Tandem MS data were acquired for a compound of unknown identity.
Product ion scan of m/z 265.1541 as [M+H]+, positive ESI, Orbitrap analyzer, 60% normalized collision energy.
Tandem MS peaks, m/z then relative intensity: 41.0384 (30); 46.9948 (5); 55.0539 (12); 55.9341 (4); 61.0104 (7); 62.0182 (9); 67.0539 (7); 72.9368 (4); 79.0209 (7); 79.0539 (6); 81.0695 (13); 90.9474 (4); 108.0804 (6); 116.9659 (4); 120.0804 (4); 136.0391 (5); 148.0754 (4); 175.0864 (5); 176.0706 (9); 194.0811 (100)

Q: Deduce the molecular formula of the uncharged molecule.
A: C14H20N2O3
Q: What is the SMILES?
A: Cc1cc(=O)c(C(=O)NC(C)(C)CO)cn1C1CC1
